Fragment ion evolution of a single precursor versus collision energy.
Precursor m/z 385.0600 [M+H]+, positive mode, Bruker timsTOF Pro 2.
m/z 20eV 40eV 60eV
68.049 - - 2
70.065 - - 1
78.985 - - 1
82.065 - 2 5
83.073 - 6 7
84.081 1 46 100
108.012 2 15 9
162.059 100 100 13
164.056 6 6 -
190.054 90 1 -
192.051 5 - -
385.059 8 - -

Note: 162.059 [C6H12NO2S+] is the top peak at low CE, replaced by 84.081 [C5H10N+] once the energy is high.
fragments	190.054 C7H12NO3S+; 162.059 C6H12NO2S+; 108.012 C2H6NO2S+; 84.081 C5H10N+
formula	C14H16ClF3N2O3S
smiles	CS(=O)(=O)N1CCCC(C(=O)Nc2ccc(Cl)c(C(F)(F)F)c2)C1
name	N-[4-chloro-3-(trifluoromethyl)phenyl]-1-methanesulfonylpiperidine-3-carboxamide
